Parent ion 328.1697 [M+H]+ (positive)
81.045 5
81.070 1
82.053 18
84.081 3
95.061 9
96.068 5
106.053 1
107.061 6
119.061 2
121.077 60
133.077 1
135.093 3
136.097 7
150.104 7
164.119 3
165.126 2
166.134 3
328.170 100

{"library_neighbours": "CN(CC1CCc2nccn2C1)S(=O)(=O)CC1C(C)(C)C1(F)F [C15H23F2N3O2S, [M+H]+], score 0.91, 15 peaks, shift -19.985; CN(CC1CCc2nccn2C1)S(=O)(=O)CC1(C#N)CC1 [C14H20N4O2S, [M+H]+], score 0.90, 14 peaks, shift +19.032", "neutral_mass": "327.1617", "formula": "C15H25N3O3S", "fragments": "166.134 C9H16N3+; 150.104 C8H12N3+; 121.077 C7H9N2+; 107.061 C6H7N2+; 96.068 C5H8N2+; 95.061 C5H7N2+; 82.053 C4H6N2+; 81.045 C4H5N2+", "rdbe": "5", "smiles": "CN(CC1CCc2nccn2C1)S(=O)(=O)CCC1CCCO1", "name": "N-({5H,6H,7H,8H-imidazo[1,2-a]pyridin-6-yl}methyl)-N-methyl-2-(oxolan-2-yl)ethane-1-sulfonamide", "instrument": "Bruker timsTOF Pro 2", "collision_energy": "stepped 20/40/60 eV", "ccs": "177.7"}
